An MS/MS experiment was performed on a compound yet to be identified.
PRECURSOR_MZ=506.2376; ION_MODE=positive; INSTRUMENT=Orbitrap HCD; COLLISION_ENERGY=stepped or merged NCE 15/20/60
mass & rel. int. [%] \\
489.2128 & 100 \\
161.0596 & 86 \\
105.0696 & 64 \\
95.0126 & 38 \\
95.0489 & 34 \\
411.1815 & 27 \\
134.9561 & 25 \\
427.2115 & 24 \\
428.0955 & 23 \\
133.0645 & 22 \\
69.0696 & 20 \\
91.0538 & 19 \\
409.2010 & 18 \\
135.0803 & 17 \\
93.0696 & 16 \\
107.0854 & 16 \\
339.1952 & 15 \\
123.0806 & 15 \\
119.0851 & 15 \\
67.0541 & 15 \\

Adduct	[M+NH4]+
Neutral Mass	488.2046
Fragments	489.2128 C26H33O9+, 161.0596 C10H9O2+, 105.0696 C8H9+, 95.0489 C6H7O+, 95.0126 C5H3O2+
Neutral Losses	H3N (ammonia from the adduct) to 489.2128
Formula	C26H32O9
Groups	lactone; ketone; alcohol; furan; epoxide
Smiles	CC1(C)OC(=O)CC(O)C2(C)C1CC(=O)C1(C)C2C(O)CC2(C)C(c3ccoc3)OC(=O)C3OC321
Reported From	Clausena excavata
